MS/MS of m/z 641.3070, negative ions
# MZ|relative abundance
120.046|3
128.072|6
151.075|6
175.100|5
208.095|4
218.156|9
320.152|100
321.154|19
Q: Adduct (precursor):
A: [2M-H]-
Q: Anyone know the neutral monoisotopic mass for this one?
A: 321.1576
Q: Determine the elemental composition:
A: C17H23NO5
Q: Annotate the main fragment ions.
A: 320.152 C17H22NO5-; 218.156 C14H20NO-; 151.075 C9H11O2-; 128.072 C6H10NO2-
Q: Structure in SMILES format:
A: CCCOc1ccc(OCC(=O)N2CCCC(C(=O)O)C2)cc1
Q: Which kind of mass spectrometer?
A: Bruker timsTOF Pro 2
Q: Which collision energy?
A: stepped 20/40/60 eV
Q: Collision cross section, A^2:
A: 243.6
